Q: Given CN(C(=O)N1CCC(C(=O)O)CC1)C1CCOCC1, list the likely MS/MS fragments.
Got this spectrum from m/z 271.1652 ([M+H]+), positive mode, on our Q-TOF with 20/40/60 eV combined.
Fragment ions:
Abundant [30-100%]: m/z 156.0657, 83.0497
Less abundant [5-30%]: m/z 271.1657, 187.1079, 142.0869, 128.0708, 116.1074, 112.0762, 110.0606, 85.0652, 84.0814, 67.0550
Low abundance [0-5%]: m/z 138.0555, 130.0868, 113.0604, 82.0653
CCS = 161.3
